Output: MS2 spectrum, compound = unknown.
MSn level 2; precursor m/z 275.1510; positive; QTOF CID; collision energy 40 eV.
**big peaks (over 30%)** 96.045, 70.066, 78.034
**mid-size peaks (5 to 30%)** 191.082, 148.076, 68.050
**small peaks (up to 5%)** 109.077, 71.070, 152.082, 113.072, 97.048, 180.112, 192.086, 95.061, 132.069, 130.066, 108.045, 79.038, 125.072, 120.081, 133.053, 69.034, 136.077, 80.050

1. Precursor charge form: [M+H]+
2. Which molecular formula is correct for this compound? C14H18N4O2
3. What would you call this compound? N-(2-cyano-2-methylethyl)-3-(pyridin-2-yloxy)pyrrolidine-1-carboxamide
4. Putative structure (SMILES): CC(C#N)CNC(=O)N1CCC(Oc2ccccn2)C1
